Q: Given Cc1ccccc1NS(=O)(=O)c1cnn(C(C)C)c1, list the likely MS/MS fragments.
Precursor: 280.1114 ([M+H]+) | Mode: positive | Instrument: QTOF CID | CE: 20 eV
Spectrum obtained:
intense, above 30% of base peak:
238.065; 107.073
moderate, 5-30%:
280.112; 106.065
CCS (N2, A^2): 165.5
